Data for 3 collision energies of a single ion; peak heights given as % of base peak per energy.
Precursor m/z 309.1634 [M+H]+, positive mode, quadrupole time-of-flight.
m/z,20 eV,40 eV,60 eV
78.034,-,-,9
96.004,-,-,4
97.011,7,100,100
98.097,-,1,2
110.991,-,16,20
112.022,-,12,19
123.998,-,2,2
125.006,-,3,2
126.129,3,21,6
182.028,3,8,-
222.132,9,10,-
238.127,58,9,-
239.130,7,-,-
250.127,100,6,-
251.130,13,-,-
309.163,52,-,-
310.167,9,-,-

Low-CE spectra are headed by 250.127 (C14H20NOS+); high-CE spectra are headed by 97.011 (C5H5S+).
{"formula": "C16H24N2O2S", "smiles": "CCC1(C)CCCN(C(=O)c2ccc(CNC(C)=O)s2)C1"}
